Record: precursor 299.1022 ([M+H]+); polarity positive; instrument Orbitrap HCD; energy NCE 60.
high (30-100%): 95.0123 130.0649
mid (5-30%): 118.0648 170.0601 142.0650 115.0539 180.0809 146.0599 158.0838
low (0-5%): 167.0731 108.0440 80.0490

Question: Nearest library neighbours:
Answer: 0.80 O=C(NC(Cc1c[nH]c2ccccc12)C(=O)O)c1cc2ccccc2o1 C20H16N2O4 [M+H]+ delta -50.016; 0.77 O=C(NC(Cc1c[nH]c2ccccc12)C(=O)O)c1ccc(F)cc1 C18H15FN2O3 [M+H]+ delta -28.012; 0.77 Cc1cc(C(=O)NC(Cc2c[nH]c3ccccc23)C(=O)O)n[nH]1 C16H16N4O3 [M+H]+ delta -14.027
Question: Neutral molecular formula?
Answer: C16H14N2O4
Question: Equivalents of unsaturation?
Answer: 11
Question: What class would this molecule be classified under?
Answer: Organic acids and derivatives > Carboxylic acids and derivatives > Amino acids, peptides, and analogues
Question: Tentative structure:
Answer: O=C(NC(Cc1c[nH]c2ccccc12)C(=O)O)c1ccco1
